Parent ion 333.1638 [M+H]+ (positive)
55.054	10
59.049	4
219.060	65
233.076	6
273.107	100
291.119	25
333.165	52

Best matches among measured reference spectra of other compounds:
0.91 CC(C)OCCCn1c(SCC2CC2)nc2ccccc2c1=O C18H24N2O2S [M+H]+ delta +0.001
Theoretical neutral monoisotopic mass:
332.1558
Possible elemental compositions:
C12H23F3N2O5 (+1.9 ppm), C18H24N2O2S (+2.0 ppm), C13H19F3N6O (-2.2 ppm), C16H26FO4P (+3.8 ppm); 27 CHNOPSFCl formulas within 5 ppm
Give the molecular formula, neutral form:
C18H24N2O2S
Can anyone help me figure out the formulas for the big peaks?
291.119 C15H19N2O2S+; 273.107 C15H17N2OS+; 219.060 C11H11N2OS+
Proposed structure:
CC(C)(C)C1CCc2c(sc(NC(=O)C3CCCO3)c2C#N)C1
Instrument:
Orbitrap ID-X
Which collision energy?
NCE 20
